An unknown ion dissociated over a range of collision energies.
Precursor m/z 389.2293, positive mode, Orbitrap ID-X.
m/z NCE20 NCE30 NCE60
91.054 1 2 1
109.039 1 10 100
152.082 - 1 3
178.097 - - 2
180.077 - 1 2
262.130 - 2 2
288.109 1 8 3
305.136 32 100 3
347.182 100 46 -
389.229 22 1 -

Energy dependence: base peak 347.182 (C16H23N6O3+) at low CE -> 109.039 (C5H5N2O+) at high CE.
Which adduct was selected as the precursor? [M+H]+. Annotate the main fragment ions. 347.182 C16H23N6O3+; 305.136 C13H17N6O3+; 109.039 C5H5N2O+. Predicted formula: C19H28N6O3. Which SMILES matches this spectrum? CC(C)n1c(N2CCN(C(=O)c3ccnn3C)CC2)cc(=O)n(C(C)C)c1=O.
